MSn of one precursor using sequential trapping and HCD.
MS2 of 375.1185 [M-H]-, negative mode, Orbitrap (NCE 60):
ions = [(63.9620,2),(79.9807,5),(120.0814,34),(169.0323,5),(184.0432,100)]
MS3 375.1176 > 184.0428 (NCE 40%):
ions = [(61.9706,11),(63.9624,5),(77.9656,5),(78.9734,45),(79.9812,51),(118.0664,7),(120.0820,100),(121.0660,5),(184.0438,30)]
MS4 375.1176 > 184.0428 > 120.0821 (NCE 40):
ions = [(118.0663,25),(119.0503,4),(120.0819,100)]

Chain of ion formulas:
C19H20FN2O3S- -(C11H10FNO)-> C8H10NO2S- -(O2S)-> C8H10N-
Which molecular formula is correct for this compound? C19H21FN2O3S
Structural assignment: Cc1ccc(S(=O)(=O)NCC2CC(=O)N(c3ccc(F)cc3)C2)cc1C
